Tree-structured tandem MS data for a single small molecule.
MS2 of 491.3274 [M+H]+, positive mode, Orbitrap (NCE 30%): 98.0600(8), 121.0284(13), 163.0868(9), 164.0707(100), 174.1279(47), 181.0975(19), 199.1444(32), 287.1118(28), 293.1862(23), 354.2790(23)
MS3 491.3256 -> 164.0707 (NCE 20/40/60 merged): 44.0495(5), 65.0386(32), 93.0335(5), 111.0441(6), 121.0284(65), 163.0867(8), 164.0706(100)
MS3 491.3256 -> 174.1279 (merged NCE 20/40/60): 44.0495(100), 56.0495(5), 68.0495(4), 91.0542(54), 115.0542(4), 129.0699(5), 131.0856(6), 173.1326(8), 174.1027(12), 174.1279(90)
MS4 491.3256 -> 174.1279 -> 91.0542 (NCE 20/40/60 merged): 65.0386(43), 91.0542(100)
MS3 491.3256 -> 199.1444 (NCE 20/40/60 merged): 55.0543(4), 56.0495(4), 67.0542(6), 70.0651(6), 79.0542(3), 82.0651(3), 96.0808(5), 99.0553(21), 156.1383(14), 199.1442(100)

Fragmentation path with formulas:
C31H43N2O3+ -(C22H33NO)-> C9H10NO2+
C31H43N2O3+ -(C19H27NO3)-> C12H16N+ -(C5H9N)-> C7H7+
Question: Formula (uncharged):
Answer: C31H42N2O3
Question: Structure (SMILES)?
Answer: CCC=CCC=CCC=CCC=CCC=CCC=CCCC(=O)NCCNC(=O)c1ccccc1O
Question: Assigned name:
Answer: Edasalonexent
